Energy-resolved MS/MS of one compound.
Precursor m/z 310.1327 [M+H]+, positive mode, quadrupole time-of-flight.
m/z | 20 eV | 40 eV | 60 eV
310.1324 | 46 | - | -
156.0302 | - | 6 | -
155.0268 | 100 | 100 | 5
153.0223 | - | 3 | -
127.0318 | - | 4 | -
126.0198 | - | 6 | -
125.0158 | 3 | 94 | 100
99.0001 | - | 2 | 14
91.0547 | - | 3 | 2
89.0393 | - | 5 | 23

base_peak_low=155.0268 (C8H8ClO+); base_peak_high=125.0158 (C7H6Cl+)
fragments: 155.0268 C8H8ClO+, 125.0158 C7H6Cl+, 99.0001 C5H4Cl+, 89.0393 C7H5+
formula: C15H20ClN3O2
smiles: COc1cc(Cl)ccc1CN1CCC2C(C1)NC(=O)N2C
